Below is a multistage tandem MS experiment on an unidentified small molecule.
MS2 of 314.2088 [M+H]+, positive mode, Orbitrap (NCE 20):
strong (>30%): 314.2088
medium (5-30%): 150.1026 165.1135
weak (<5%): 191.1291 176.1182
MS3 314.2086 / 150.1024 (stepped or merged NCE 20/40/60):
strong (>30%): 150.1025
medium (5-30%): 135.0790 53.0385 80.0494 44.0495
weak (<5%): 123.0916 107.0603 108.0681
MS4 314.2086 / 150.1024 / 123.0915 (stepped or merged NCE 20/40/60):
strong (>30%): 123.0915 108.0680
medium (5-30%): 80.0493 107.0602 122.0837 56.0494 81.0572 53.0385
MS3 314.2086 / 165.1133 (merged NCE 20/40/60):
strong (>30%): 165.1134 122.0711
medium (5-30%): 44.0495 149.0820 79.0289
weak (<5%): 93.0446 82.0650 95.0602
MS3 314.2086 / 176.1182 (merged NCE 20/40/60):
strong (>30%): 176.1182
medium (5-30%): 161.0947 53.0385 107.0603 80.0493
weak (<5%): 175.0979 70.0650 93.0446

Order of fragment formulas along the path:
C16H24N7+, minus C8H12N4 gives C8H12N3+, minus CHN gives C7H11N2+
C16H24N7+, minus C8H11N3 gives C8H13N4+
C16H24N7+, minus C6H10N4 gives C10H14N3+
- Top-ranked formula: C16H23N7
- Please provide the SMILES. CCc1cc(N2CCN(c3ccc(N(C)C)nn3)CC2)ncn1
